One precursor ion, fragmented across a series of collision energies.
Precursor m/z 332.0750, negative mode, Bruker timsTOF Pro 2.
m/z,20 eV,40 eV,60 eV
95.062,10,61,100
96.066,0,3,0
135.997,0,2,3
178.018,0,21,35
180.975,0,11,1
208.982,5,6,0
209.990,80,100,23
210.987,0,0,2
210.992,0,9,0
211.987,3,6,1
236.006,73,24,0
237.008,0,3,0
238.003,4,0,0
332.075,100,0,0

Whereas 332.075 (C15H15ClN5S-) is the most intense fragment under gentle conditions, 95.062 (C5H7N2-) prevails under harsh ones.
- Which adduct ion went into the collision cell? [M-H]-
- Key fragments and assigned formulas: 236.006 C10H7ClN3S-, 209.990 C8H5ClN3S-, 178.018 C8H5ClN3-, 95.062 C5H7N2-
- What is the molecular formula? C15H16ClN5S
- Predicted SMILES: Cc1cc(C)n(CCSc2nnc(-c3ccc(Cl)cc3)[nH]2)n1
